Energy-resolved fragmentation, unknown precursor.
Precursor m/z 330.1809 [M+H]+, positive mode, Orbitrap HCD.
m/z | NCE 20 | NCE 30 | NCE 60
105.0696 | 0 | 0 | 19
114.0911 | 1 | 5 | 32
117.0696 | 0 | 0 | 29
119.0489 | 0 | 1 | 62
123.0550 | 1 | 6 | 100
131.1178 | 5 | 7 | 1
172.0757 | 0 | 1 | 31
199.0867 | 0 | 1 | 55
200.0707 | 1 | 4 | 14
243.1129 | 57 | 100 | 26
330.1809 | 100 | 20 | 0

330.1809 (C18H24N3O3+) dominates at low energy and 123.0550 (C6H7N2O+) at high energy.
Annotate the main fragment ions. 243.1129 C14H15N2O2+; 200.0707 C12H10NO2+; 199.0867 C12H11N2O+; 172.0757 C11H10NO+; 123.0550 C6H7N2O+; 114.0911 C6H12NO+
Give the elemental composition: C18H23N3O3
Inferred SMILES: Cc1ccc(-c2cc(CC(=O)NCCN3CCOCC3)no2)cc1
